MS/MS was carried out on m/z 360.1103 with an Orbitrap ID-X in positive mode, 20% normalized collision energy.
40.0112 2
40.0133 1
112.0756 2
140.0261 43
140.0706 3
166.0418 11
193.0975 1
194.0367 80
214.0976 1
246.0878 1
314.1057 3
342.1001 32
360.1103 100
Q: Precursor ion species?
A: [M+H]+
Q: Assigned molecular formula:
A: C18H18ClN3O3
Q: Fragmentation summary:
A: 342.1001 C18H17ClN3O2+; 314.1057 C17H17ClN3O+; 194.0367 C10H9ClNO+; 166.0418 C9H9ClN+; 140.0261 C7H7ClN+
Q: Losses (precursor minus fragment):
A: H2O (water) to 342.1001
Q: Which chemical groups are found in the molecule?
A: amide; lactam; benzene ring; aryl chloride
Q: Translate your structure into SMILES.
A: O=C(NC1CCN(c2ccccc2Cl)C1=O)c1onc2c1CCCC2
